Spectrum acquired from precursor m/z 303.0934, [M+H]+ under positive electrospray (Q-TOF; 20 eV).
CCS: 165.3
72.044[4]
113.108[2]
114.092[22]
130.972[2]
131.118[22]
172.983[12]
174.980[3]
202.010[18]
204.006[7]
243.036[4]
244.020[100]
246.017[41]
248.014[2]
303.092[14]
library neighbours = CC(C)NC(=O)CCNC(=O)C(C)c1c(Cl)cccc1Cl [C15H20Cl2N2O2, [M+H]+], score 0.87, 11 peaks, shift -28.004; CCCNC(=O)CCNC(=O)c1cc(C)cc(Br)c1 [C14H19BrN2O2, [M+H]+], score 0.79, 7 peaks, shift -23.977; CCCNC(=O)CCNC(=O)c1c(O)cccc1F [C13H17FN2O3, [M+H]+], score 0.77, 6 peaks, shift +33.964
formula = C13H19ClN2O2S
fragments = 244.020 C10H11ClNO2S+; 202.010 C8H9ClNOS+; 172.983 C7H6ClOS+; 131.118 C6H15N2O+; 114.092 C6H12NO+
smiles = CC(C)NC(=O)CCNC(=O)CCc1cc(Cl)cs1
